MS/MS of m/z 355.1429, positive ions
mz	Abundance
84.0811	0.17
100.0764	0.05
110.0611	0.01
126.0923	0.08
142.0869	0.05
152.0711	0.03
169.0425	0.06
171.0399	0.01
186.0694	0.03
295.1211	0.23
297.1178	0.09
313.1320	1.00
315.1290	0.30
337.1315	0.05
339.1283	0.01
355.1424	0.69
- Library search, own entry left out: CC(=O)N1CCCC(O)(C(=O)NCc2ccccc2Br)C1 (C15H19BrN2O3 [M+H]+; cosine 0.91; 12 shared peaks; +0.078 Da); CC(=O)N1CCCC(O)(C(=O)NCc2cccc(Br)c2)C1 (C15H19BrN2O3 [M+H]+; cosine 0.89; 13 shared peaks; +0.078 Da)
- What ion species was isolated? [M+H]+
- Formula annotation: C17H23ClN2O4
- Key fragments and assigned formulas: 313.1320 C15H22ClN2O3+; 295.1211 C15H20ClN2O2+; 84.0811 C5H10N+
- Substructures: amide, alcohol, methoxy, benzene ring, piperidine, aryl chloride
- Canonical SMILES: COc1ccc(CCNC(=O)C2(O)CCCN(C(C)=O)C2)c(Cl)c1
- Library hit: 1-acetyl-N-[2-(2-chloro-4-methoxyphenyl)ethyl]-3-hydroxypiperidine-3-carboxamide
- Instrument: Bruker timsTOF Pro 2
- Which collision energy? 20 eV
- CCS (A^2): 176.6
